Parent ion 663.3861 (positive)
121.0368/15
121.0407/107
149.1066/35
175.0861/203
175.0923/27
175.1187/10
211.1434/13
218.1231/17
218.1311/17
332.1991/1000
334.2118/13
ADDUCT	[2M+H]+
FORMULA	C18H25N3O3
GROUPS	amide; alcohol; pyridine
SMILES	O=C(NC1CC(O)C12CCOCC2)c1ccc(NCC2CC2)nc1
INSTRUMENT	Bruker timsTOF Pro 2
COLLISION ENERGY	20/40/60 eV combined
CCS	275.1
